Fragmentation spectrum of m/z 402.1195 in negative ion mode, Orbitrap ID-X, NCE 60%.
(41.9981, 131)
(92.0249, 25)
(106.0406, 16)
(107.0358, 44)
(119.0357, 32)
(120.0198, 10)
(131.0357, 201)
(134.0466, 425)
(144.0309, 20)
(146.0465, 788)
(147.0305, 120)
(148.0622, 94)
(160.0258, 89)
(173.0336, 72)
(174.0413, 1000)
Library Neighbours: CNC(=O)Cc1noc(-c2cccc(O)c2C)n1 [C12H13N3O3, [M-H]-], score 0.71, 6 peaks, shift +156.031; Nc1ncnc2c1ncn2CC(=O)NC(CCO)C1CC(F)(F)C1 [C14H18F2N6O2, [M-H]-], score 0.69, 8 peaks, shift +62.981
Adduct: [M-H]-
Neutral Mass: 403.1281
Formula: C21H17N5O4
Smiles: O=C(O)Cn1cnc2c(NC(=O)OC(c3ccccc3)c3ccccc3)ncnc21
